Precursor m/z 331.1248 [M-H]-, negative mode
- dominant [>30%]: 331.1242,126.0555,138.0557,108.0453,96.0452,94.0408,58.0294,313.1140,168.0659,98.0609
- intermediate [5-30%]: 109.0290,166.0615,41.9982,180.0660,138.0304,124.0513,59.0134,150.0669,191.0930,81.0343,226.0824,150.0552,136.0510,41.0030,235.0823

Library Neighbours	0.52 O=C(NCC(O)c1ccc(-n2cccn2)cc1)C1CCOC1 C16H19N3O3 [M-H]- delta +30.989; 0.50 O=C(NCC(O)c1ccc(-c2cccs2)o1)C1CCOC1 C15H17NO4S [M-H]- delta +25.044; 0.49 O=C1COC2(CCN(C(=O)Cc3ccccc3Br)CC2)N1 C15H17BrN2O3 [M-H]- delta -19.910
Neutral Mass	332.1332
Candidate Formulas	C15H25ClN2O2S (-1.4 ppm), C11H23F3N4S2 (+1.4 ppm), C11H23F2N2O5P (+2.4 ppm), C15H22ClF5 (-2.8 ppm), C12H20N4O7 (-3.4 ppm); 33 CHNOPSFCl formulas within 5 ppm
Formula	C12H20N4O7
Fragments	138.0557 C7H8NO2-, 126.0555 C6H8NO2-, 108.0453 C6H6NO-, 96.0452 C5H6NO-, 94.0408 C4H4N3-
Rdbe	5
Class	Organic acids and derivatives > Carboxylic acids and derivatives > Carboxylic acid derivatives
Groups	carboxylic acid; amide; alcohol; guanidine
Smiles	CC(=O)NC1C(N=C(N)N)C=C(C(=O)O)OC1C(O)C(O)CO
Name	Zanamivir
Instrument	Orbitrap ID-X, MSn scans merged into one pseudo-MS2
Collision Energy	merged NCE 20/30/40/60
